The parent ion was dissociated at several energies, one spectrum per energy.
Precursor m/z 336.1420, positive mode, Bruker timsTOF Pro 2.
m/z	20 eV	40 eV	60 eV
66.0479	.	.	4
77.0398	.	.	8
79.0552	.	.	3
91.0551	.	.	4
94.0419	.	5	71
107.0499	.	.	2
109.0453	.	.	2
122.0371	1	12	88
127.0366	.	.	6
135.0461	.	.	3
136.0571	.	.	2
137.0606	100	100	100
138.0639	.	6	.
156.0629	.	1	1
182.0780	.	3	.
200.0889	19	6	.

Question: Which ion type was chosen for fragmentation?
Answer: [M+H]+
Question: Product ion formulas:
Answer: 200.0889 C10H12F2NO+
Question: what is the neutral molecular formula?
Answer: C18H19F2NO3
Question: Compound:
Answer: 4-{[2-(2,4-difluorophenyl)morpholin-4-yl]methyl}-2-methoxyphenol
Question: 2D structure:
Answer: COc1cc(CN2CCOC(c3ccc(F)cc3F)C2)ccc1O
